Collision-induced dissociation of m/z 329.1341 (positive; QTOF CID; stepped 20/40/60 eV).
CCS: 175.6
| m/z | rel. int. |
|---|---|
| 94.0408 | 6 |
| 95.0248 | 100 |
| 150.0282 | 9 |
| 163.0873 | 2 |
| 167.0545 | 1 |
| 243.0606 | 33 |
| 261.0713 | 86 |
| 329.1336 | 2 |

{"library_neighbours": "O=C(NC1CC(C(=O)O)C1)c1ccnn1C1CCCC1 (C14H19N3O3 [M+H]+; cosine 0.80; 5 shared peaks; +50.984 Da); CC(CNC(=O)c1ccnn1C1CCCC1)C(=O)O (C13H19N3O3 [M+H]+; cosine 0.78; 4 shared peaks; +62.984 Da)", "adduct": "[M+H]+", "candidate_formulas": "C13H15F3N6O (+2.7 ppm), C16H22FO4P (+8.7 ppm), C14H20F4O4 (-9.0 ppm); 60 CHNOPSFCl formulas within 10 ppm", "formula": "C13H15F3N6O", "fragments": "261.0713 C8H8F3N6O+; 243.0606 C8H6F3N6+; 95.0248 C4H3N2O+", "smiles": "C1CCCC1n1nccc1C(=O)NCc1nc(C(F)(F)F)n[nH]1"}
